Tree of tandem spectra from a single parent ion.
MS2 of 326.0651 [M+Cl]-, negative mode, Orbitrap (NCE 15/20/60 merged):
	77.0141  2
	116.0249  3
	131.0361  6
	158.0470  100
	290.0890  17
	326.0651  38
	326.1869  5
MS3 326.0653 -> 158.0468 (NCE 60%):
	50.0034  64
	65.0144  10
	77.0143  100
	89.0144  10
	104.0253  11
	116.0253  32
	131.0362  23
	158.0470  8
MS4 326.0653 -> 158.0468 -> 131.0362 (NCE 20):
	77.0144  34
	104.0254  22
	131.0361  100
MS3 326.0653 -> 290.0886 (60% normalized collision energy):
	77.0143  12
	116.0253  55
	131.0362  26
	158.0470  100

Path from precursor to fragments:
C12H13ClN5O4- -(C5H9ClO4)-> C7H4N5- -(CHN)-> C6H3N4-
C12H13ClN5O4- -(ClH)-> C12H12N5O4-
{"formula": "C12H13N5O4", "class": "Pyrrolopyrimidine nucleosides and nucleotides", "np_class": "Carbohydrates; Nucleosides; Purine nucleos(t)ides", "smiles": "N#Cc1cn(C2OC(CO)C(O)C2O)c2ncnc(N)c12", "name": "Toyocamycin", "main_genus": "Streptomyces"}
